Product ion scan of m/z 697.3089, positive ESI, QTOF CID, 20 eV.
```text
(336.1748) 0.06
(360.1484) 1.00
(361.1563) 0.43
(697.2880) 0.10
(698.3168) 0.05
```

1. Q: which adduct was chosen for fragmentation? [2M+Na]+
2. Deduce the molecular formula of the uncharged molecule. C17H21F2N3O2
3. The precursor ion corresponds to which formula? C34H42F4N6NaO4+
